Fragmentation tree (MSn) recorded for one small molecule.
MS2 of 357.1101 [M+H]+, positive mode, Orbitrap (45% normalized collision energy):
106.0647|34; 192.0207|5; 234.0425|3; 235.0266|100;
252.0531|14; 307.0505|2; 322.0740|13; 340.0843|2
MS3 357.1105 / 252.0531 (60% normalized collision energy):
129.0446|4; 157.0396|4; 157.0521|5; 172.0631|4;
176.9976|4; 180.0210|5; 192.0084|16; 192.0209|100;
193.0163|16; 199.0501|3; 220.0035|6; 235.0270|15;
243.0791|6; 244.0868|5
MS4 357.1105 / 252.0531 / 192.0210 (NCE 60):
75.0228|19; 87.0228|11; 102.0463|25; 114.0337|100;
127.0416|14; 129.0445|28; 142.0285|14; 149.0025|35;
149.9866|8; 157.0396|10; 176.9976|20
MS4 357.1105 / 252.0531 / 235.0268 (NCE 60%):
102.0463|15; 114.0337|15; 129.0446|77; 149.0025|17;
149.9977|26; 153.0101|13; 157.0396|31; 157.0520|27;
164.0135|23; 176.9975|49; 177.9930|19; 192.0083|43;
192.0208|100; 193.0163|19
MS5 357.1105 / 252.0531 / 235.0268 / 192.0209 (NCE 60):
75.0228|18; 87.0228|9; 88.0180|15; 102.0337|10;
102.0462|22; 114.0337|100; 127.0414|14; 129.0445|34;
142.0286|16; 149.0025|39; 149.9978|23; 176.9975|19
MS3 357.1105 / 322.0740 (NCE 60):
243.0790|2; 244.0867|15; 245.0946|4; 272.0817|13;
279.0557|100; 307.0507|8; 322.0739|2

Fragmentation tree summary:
C18H18ClN4O2+, minus C7H7N gives C11H11ClN3O2+, minus CH4N2O gives C10H7ClNO+
C18H18ClN4O2+, minus C7H7N gives C11H11ClN3O2+, minus H3N gives C11H8ClN2O2+, minus CHNO gives C10H7ClNO+
C18H18ClN4O2+, minus H5NO gives C18H13ClN3O+
1. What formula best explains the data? C18H17ClN4O2
2. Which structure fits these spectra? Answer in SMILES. COc1cc2c(NC(C)c3ccccn3)c(C(N)=O)cnc2cc1Cl
